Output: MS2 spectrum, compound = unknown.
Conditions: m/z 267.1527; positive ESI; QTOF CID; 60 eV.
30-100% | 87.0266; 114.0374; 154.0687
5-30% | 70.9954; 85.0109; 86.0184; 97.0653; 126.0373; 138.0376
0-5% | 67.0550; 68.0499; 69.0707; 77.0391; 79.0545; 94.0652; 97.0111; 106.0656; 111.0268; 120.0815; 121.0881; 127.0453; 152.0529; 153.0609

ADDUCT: [M+H]+
FORMULA: C14H22N2OS
SMILES: c1(C(C)(C)NC(=O)C2CC2(C)C)nc(C)c(C)s1
NAME: (1S)-N-[2-(4,5-dimethyl-1,3-thiazol-2-yl)propan-2-yl]-2,2-dimethylcyclopropane-1-carboxamide
